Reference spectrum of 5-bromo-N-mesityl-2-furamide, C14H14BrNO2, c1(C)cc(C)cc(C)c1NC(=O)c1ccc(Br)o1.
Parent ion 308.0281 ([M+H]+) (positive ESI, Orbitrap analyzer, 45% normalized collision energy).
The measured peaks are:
[172.9232 [100][C5H2BrO2+]  119.0852 [64][C9H11+]  134.0961 [48][C9H12N+]  162.0912 [13][C10H12NO+]  137.0958 [11]  91.0538 [6]  308.0290 [6][C14H15BrNO2+]  172.1121 [3][C12H14N+]  117.0694 [2][C9H9+]]
